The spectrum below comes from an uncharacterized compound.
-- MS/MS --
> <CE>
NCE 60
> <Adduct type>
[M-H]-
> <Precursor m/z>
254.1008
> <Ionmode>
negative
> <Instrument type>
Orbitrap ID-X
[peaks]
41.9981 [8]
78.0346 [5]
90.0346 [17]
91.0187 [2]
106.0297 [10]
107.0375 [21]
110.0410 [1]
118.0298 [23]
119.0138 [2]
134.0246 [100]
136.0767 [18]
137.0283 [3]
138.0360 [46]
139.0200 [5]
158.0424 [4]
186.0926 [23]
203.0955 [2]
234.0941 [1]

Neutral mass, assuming [M-H]-: 254.1008 + 1.0073 = 255.1081 Da.
Within 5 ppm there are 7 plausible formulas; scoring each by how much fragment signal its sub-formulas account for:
C8H13N7O3 +0.3 ppm, 71%
C16H17NS -0.4 ppm, 8%
C13H15F2NO2 +3.9 ppm, 100%
C13H18FNOS -4.8 ppm, 61%
Evidence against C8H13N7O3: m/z 138.0360 is matched only by C7H5FNO- from C13H15F2NO2.
Final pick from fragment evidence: C13H15F2NO2, at +3.9 ppm, RDBE 6.
Explained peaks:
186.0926 C12H12NO-, loss of CH2F2O
138.0360 C7H5FNO-, loss of C6H9FO
136.0767 C8H10NO-, loss of C5H4F2O
134.0246 C7H4NO2-, loss of C6H10F2
118.0298 C7H4NO-, loss of C6H10F2O
107.0375 C6H5NO-, loss of C7H9F2O
106.0297 C6H4NO-, loss of C7H10F2O
90.0346 C6H4N-, loss of C7H10F2O2
41.9981 CNO-, loss of C12H14F2O; cyanate
Match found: C13H15F2NO2 / O=C(Nc1ccc(OC(F)F)cc1)C1CCCC1
